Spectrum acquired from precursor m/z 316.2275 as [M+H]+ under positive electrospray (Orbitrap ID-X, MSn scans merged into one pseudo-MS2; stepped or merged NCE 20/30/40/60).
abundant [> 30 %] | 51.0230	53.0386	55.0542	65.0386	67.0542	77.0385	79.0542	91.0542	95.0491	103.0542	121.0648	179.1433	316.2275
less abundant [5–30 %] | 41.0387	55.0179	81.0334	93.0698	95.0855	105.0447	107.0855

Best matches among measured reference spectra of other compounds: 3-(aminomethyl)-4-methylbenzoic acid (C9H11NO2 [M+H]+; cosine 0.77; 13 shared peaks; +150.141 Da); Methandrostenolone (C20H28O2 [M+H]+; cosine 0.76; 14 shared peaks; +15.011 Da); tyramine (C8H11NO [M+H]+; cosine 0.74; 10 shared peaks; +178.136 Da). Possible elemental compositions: C20H29NO2 (+1.3 ppm), C17H30FNO3 (-2.4 ppm), C10H27F2N7O2 (+2.5 ppm), C15H30ClN5 (+4.0 ppm); 5 CHNOPSFCl formulas within 5 ppm. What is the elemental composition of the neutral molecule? C20H29NO2. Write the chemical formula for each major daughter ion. 103.0542 C8H7+; 91.0542 C7H7+; 55.0542 C4H7+. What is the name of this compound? (2E,4E)-N-[2-(4-hydroxyphenyl)ethyl]dodeca-2,4-dienamide. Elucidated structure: CCCCCCCC=CC=CC(=O)NCCc1ccc(O)cc1. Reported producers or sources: Anacyclus pyrethrum.
